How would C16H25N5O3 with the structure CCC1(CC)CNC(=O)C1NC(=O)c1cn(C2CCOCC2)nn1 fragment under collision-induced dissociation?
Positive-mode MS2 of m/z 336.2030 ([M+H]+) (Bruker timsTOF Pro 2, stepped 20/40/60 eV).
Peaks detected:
s (>30%) | 336.204 [C16H26N5O3+]
m (5-30%) | 308.198,280.202,197.129,142.087,140.108 [C8H14NO+],114.092 [C6H12NO+]
